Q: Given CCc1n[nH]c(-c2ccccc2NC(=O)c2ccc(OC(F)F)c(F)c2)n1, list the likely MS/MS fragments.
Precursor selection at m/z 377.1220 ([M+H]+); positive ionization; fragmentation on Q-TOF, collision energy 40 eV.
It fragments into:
idx	M/Z	Int.
1	359.1121	13
2	331.0806	10
3	309.1157	2
4	289.0584	3
5	189.0164	100
6	139.0196	98
7	111.0246	3
Ion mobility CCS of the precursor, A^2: 187.6
